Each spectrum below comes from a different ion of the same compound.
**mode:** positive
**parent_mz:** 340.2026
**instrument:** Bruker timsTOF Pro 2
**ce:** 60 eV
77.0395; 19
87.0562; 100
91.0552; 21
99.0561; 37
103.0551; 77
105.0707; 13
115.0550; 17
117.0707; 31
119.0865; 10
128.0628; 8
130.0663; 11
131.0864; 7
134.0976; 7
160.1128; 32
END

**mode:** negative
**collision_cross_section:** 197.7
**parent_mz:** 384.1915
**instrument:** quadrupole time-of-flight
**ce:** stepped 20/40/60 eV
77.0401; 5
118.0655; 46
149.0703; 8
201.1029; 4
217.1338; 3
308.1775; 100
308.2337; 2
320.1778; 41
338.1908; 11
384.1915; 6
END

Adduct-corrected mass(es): 339.1953 from 340.2026 as [M+H]+; 339.1933 from 384.1915 as [M+HCOO]-.
FORMULA	C20H25N3O2
FRAGMENTS	from the [M+HCOO]- precursor, 338.1908 C20H24N3O2-, 320.1778 C20H22N3O-, 308.1775 C19H22N3O-, 149.0703 C8H9N2O-, 118.0655 C8H8N-
SMILES	O=C(NCCN1CCc2ccccc2C1)NC(CO)c1ccccc1
